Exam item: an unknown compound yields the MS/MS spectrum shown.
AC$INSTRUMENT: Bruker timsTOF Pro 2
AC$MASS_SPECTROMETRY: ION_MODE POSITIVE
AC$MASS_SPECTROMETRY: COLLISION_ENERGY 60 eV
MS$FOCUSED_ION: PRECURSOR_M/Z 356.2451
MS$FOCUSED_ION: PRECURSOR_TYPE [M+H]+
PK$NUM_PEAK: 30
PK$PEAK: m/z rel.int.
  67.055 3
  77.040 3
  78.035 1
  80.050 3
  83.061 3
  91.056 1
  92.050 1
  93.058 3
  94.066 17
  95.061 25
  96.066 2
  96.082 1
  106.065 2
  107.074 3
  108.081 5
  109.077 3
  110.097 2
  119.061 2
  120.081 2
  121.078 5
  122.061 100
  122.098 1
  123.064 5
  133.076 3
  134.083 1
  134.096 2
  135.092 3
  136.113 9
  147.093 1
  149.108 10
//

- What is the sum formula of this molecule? C20H29N5O
- Enter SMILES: Cc1ccc(C(=O)NCC2CCCN(C3CC3)C2c2ccnn2C)n1C
